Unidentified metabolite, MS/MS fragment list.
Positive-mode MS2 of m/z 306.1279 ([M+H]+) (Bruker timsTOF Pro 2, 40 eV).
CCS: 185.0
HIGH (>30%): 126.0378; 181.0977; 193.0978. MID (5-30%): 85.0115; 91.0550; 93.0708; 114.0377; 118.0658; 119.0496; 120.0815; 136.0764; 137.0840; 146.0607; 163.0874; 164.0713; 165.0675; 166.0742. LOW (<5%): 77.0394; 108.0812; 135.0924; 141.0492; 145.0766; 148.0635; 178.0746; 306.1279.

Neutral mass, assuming [M+H]+: 306.1279 - 1.0073 = 305.1206 Da.
There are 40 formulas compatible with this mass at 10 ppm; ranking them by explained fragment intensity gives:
C15H19N3O2S +2.7 ppm, 100%
C8H16FN9OS +7.8 ppm, 100%
C10H20ClN7S +5.5 ppm, 97%
C12H20FN3O3S -1.0 ppm, 96%
C12H17F2N3O4 +6.3 ppm, 93%
Fragment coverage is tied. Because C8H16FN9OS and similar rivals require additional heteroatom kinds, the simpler C15H19N3O2S is chosen (+2.7 ppm; RDBE 8).
Working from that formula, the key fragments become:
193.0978 C10H13N2O2+, loss of C5H7NS
181.0977 C9H13N2O2+, loss of C6H7NS
166.0742 C8H10N2O2+, loss of C7H10NS
146.0607 C9H8NO+, loss of C6H12N2OS
137.0840 C8H11NO+, loss of C7H9N2OS
136.0764 C8H10NO+, loss of C7H10N2OS
126.0378 C6H8NS+, loss of C9H12N2O2
Note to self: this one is Cc1nc(C)c(CNC(=O)c2cc(O)nc(C(C)C)c2)s1, C15H19N3O2S.
